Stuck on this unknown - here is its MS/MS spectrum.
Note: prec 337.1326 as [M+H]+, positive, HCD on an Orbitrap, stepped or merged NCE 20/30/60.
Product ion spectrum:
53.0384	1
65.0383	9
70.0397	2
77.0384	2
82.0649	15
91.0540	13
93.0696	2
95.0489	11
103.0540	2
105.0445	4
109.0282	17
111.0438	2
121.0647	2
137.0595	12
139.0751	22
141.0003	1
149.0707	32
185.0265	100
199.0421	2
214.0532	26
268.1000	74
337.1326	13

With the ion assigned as [M+H]+, the free molecule has mass 337.1326 - 1.0073 = 336.1253.
5 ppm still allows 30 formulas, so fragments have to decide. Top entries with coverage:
C13H22F2N4S2 -0.2 ppm, 72%
C15H20N4O3S -0.9 ppm, 100%
C13H14F2N8O -1.6 ppm, 85%
C16H21N2O4P +4.3 ppm, 78%
C12H21FN4O4S -4.3 ppm, 100%
Rather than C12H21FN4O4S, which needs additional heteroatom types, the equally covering C15H20N4O3S is selected (-0.9 ppm, RDBE 8).
Consistent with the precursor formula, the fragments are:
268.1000 C13H18NO3S+, loss of C2H3N3
214.0532 C9H12NO3S+, loss of C6H9N3
185.0265 C8H9O3S+, loss of C7H12N4
95.0489 C6H7O+, loss of C9H14N4O2S
91.0540 C7H7+, loss of C8H14N4O3S
82.0649 C5H8N+, loss of C10H13N3O3S
65.0383 C5H5+, loss of C10H16N4O3S
Putative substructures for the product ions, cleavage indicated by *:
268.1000 *C1CCN(S(=O)(=O)c2ccc(OCC)cc2)CC1
185.0265 *S(=O)(=O)c1ccc(OCC)cc1
95.0489 *Oc1ccc(*)cc1
82.0649 *C1CCN(*)CC1
Compound: CCOc1ccc(S(=O)(=O)N2CCC(n3ccnn3)CC2)cc1; Formula: C15H20N4O3S
